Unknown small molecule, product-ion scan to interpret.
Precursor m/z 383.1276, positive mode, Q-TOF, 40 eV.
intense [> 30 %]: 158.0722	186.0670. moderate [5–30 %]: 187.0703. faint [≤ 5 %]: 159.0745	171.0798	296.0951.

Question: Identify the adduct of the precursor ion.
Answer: [M+H]+
Question: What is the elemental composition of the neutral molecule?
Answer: C20H19ClN4O2
Question: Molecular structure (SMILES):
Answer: Cn1cnc(-c2ccc(C(=O)N3CCOC(c4ccccc4Cl)C3)cc2)n1
